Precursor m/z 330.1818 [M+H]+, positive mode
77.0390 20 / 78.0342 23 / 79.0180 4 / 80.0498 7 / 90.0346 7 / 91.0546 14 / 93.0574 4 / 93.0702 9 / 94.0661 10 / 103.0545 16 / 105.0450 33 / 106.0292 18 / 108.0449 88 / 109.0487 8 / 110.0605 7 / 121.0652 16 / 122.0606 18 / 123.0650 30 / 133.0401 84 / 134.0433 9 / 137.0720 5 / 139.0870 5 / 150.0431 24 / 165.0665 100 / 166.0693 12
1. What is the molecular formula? C18H23N3O3
2. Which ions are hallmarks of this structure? 91.0546 = benzyl/tropylium, 77.0390 = phenyl
3. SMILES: CCOc1cccc(C(C)NC(=O)NCc2ccc(OC)nc2)c1
4. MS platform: Bruker timsTOF Pro 2
5. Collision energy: 60 eV
6. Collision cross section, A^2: 173.7
